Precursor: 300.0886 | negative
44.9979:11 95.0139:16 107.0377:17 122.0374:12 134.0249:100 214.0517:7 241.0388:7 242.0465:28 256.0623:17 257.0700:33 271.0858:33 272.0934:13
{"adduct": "[M-H]-", "formula": "C16H15NO5", "precursor_ion": "C16H14NO5-", "rdbe": "10", "smiles": "COc1cc(OC)cc(C(=O)Nc2ccc3c(c2)OCO3)c1", "instrument": "Orbitrap ID-X", "collision_energy": "NCE 45"}
